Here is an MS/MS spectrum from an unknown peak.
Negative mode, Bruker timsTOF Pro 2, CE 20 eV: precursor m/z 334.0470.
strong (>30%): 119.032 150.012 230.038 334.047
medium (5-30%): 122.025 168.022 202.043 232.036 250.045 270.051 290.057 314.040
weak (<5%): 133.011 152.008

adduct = [M-H]-
precursor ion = C14H12ClF3NO3-
neutral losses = FH (hydrogen fluoride) to 314.040
formula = C14H13ClF3NO3
rdbe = 7
groups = carboxylic acid, amide, benzene ring, pyrrolidine, trifluoromethyl, aryl chloride
smiles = Cc1cc(C(=O)N2CC(C(=O)O)C(C(F)(F)F)C2)ccc1Cl
name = (3S,4S)-1-(4-chloro-3-methylbenzoyl)-4-(trifluoromethyl)pyrrolidine-3-carboxylic acid
